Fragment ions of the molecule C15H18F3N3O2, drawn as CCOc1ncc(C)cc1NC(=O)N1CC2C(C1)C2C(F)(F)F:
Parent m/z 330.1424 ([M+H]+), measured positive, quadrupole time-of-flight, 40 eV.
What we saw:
95.0608 <5> [C5H7N2+], 105.0452 <2> [C6H5N2+], 115.0359 <9> [C6H5F2+], 123.0556 <5> [C6H7N2O+], 133.0403 <8>, 135.0421 <5> [C6H6F3+], 150.0446 <2>, 151.0509 <100> [C7H7N2O2+], 152.0689 <4> [C6H9F3N+], 179.0817 <3> [C9H11N2O2+]
